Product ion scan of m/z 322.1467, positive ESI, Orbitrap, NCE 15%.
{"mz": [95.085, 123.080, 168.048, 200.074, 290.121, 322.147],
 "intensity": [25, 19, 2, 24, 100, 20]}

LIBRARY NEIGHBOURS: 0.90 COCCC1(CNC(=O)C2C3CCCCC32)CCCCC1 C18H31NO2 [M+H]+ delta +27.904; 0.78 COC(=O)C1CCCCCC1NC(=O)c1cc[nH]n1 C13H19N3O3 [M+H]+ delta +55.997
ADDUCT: [M+H]+
CANDIDATE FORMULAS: C15H25F2NS2 (-0.7 ppm), C17H23NO3S (-1.4 ppm), C18H16FN5 (+1.4 ppm), C9H22ClF2N5O3 (+4.7 ppm); 16 CHNOPSFCl formulas within 5 ppm
FORMULA: C17H23NO3S
FRAGMENTS: 290.121 C16H20NO2S+; 200.074 C9H14NO2S+; 95.085 C7H11+
